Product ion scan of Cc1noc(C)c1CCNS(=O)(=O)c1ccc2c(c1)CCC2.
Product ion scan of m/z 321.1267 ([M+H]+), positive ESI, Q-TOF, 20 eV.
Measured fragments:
{"ms2": [[82.0658,6,"C5H8N+"],[117.0704,17,"C9H9+"],[124.0761,72,"C7H10NO+"],[145.0765,4],[181.0321,33,"C9H9O2S+"],[321.1271,100,"C16H21N2O3S+"]]}
